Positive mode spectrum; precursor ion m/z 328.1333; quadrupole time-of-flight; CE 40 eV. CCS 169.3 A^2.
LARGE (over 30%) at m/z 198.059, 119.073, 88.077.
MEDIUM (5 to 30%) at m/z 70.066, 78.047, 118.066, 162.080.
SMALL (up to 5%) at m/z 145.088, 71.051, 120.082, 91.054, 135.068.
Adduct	[M+H]+
Neutral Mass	327.1253
Precursor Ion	C14H22N3O4S+
Fragments	198.059 C9H12NO2S+; 119.073 C8H9N+; 88.077 C4H10NO+; 78.047 C6H6+; 70.066 C4H8N+
Formula	C14H21N3O4S
Smiles	CN(c1cccc(CNC(=O)NC2CC(O)C2)c1)S(C)(=O)=O
Name	1-{[3-(N-methylmethanesulfonamido)phenyl]methyl}-3-[(1s,3s)-3-hydroxycyclobutyl]urea
